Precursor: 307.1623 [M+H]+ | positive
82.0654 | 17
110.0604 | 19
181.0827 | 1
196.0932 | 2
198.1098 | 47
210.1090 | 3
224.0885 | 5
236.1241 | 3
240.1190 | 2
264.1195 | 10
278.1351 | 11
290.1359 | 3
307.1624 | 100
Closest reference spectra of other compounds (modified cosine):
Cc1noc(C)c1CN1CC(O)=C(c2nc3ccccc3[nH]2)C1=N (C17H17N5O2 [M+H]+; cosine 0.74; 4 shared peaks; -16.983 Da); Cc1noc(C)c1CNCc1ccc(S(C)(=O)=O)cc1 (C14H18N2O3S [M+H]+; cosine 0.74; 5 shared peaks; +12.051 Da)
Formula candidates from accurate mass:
C19H24ClF (-0.1 ppm), C17H20F2N2O (+2.1 ppm), C7H21F3N8S (-3.8 ppm), C11H23ClN6O2 (-6.8 ppm), C12H23FN4O2S (+8.0 ppm); 24 CHNOPSFCl formulas within 10 ppm
Neutral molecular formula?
C17H20F2N2O
Propose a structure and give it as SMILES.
O=C(C1C2CNCC21)N1CCC(c2cccc(F)c2F)CC1
Name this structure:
(1R,5S,6R)-6-[4-(2,3-difluorophenyl)piperidine-1-carbonyl]-3-azabicyclo[3.1.0]hexane
Which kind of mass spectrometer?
Bruker timsTOF Pro 2
Energy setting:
20 eV
CCS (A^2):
188.5
